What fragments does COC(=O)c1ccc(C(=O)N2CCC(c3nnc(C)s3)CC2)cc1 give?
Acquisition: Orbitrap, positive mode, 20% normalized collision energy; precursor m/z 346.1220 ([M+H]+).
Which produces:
163.039 (100, C9H7O3+), 182.075 (5, C8H12N3S+), 277.050 (7), 346.122 (71, C17H20N3O3S+)
